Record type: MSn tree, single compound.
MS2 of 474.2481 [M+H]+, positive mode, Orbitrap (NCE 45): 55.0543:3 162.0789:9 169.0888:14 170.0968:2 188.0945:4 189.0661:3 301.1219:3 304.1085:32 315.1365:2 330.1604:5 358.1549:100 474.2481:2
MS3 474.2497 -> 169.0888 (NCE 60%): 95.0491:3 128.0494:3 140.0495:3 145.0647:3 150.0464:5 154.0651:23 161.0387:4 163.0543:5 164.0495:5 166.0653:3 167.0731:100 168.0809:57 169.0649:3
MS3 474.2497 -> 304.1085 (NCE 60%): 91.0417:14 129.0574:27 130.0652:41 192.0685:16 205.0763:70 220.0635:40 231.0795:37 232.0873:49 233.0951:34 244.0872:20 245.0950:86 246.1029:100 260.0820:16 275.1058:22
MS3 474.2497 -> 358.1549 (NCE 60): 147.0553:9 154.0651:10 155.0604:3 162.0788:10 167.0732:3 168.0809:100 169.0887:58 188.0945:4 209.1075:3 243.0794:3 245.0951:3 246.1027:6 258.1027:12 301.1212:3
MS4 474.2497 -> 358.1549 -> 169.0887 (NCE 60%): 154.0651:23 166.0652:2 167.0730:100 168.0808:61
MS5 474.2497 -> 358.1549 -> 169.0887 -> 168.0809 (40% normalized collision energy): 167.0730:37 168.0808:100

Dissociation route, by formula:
C27H32N5O3+ -(C15H21N4O3)-> C12H11N+
C27H32N5O3+ -(C9H18N2O)-> C18H14N3O2+
C27H32N5O3+ -(C5H12N2O)-> C22H20N3O2+ -(C10H9N2O2)-> C12H11N+ -(H)-> C12H10N+
{"formula": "C27H31N5O3", "smiles": "COc1cc(C(=O)N2CCC(O)C(N)C2)cc2nc(-c3cc4ccccc4n3CC3CC3)n(C)c12"}
